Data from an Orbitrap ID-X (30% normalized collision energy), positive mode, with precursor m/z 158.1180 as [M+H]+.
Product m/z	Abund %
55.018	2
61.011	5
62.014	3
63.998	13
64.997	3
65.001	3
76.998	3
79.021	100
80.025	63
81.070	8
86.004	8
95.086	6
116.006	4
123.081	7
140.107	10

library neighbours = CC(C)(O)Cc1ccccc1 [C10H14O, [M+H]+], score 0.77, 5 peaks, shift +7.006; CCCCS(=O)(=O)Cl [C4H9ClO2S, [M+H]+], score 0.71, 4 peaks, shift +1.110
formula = C8H15NO2
